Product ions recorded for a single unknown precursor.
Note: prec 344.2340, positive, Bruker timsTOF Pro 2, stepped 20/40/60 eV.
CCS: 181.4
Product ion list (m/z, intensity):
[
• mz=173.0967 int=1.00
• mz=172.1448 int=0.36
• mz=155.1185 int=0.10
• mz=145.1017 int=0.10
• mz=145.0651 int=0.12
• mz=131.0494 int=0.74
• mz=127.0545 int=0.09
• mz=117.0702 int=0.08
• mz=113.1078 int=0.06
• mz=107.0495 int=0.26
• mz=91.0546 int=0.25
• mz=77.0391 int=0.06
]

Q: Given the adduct [M+H]+, what is the neutral mass? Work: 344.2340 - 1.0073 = 343.2267 Da.
Within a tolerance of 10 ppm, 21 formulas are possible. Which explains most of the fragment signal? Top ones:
C11H31FN7O2P +1.9 ppm, 46%
C20H29N3O2 +2.2 ppm, 100%
C15H30ClN7 +4.7 ppm, 43%
The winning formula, C20H29N3O2, shows a +2.2 ppm deviation and RDBE 8.
Peak-by-peak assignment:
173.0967 C12H13O+, loss of C8H17N3O
172.1448 C8H18N3O+, loss of C12H12O
155.1185 C8H15N2O+, loss of C12H15NO
145.1017 C11H13+, loss of C9H17N3O2
145.0651 C10H9O+, loss of C10H21N3O
131.0494 C9H7O+, loss of C11H23N3O
127.0545 C10H7+, loss of C10H23N3O2
107.0495 C7H7O+, loss of C13H23N3O
91.0546 C7H7+, loss of C13H23N3O2; benzyl/tropylium
Confirmed: CC(=O)N1CCN(CCNC2CC3(CCC3)Oc3ccccc32)CC1 (C20H29N3O2).
Stereo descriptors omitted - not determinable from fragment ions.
